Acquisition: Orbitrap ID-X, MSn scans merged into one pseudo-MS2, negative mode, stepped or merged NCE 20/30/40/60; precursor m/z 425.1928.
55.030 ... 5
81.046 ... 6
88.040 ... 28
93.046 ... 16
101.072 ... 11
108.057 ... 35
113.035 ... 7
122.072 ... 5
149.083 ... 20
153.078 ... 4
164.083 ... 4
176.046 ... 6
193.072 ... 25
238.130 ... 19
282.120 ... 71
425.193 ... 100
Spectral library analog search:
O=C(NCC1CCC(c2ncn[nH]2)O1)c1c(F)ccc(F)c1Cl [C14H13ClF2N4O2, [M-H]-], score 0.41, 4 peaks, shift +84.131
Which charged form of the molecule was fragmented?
[M-H]-
Neutral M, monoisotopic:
426.2016
Neutral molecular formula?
C21H26N6O4
Which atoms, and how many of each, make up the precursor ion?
C21H25N6O4-
Propose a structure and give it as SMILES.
Cc1[nH]c2ccccc2c1CC(NC(=O)C(N)Cc1cnc[nH]1)C(=O)NC(C)C(=O)O
Substance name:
His-[D-2-ME-Trp]-Ala
